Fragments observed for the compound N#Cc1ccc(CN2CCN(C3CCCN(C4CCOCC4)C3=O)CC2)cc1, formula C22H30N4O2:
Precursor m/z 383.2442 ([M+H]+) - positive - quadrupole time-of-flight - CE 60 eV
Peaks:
Short, ≤ 5 %: 70.065 [C4H8N+]; 83.061 [C4H7N2+]
Medium, 5–30 %: 84.081 [C5H10N+]; 89.039 [C7H5+]; 96.081 [C6H10N+]; 109.077 [C6H9N2+]; 123.092 [C7H11N2+]; 125.108 [C7H13N2+]; 138.115 [C8H14N2+]; 159.092 [C10H11N2+]; 171.092 [C11H11N2+]; 200.119 [C12H14N3+]; 254.166 [C16H20N3+]
Tall, > 30 %: 110.097 [C7H12N+]; 116.050 [C8H6N+]; 154.123 [C9H16NO+]
Ion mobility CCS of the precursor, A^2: 198.4
